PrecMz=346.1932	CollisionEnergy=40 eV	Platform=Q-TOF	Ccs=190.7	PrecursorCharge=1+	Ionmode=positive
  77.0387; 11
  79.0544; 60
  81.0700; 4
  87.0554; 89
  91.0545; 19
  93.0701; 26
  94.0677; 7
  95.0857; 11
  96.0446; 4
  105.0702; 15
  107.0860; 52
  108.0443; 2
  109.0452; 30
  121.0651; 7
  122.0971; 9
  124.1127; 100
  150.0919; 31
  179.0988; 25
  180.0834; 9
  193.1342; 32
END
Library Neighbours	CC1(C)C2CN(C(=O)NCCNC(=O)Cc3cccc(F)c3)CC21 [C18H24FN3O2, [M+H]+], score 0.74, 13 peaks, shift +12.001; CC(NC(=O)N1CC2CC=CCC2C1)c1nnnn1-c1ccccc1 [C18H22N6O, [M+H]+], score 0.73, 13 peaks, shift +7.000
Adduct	[M+H]+
Formula	C19H24FN3O2
Diagnostic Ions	109.0452 = fluorobenzyl, 91.0545 = benzyl/tropylium, 77.0387 = phenyl
Groups	amide; urea; benzene ring; pyrrolidine; aryl fluoride
Smiles	O=C(Cc1cccc(F)c1)NCCNC(=O)N1CC2CC=CCC2C1
